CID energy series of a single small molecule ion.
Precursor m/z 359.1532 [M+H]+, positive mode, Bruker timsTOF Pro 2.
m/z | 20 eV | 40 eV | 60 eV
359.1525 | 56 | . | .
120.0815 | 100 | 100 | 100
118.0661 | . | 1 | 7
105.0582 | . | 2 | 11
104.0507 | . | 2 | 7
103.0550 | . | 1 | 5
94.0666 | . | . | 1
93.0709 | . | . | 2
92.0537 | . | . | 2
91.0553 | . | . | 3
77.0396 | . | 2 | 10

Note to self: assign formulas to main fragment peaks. 120.0815 C8H10N+; 105.0582 C7H7N+. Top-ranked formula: C20H23ClN2O2. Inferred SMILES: CN(CC(=O)N1CCC(Oc2ccccc2Cl)CC1)c1ccccc1.
